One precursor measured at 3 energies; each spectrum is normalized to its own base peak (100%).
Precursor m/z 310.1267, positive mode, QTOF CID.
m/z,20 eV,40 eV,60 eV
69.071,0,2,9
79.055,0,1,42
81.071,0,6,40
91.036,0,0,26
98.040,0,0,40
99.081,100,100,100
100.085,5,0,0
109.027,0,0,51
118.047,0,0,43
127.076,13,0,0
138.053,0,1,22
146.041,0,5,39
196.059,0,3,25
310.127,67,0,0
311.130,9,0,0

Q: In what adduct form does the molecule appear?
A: [M+H]+
Q: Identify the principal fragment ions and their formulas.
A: 196.059 C7H9F3NO2+, 146.041 C6H6F2NO+, 138.053 C5H7F3N+, 127.076 C7H11O2+, 118.047 C5H6F2N+, 109.027 C4H4F3+, 99.081 C6H11O+, 91.036 C4H5F2+
Q: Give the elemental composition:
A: C13H18F3NO4
Q: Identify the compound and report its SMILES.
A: CC1(C(=O)N2CCC(C(=O)O)(C(F)(F)F)C2)CCCOC1
